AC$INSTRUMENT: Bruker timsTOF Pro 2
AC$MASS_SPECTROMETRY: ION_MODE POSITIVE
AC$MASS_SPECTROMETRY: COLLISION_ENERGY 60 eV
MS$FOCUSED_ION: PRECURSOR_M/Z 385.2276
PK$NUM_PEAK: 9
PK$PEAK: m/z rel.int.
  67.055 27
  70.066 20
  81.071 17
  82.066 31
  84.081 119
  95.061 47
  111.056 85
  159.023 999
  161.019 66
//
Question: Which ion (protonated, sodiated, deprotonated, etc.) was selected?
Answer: [M+H]+
Question: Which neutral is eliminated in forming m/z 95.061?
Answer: C13H26N2O3S
Question: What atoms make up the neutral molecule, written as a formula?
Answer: C18H32N4O3S
Question: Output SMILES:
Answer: Cc1n[nH]c(C)c1S(=O)(=O)N1CCC(NCC2CCOC2C(C)C)CC1
